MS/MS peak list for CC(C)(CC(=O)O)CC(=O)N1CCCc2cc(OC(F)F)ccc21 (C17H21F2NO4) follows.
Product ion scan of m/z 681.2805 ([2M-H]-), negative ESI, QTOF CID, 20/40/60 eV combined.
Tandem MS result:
- LARGE [>30%]: 198.0739, 340.1366
- MEDIUM [5-30%]: 97.0660, 141.0559
- SMALL [<5%]: 147.0692
CCS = 243.5
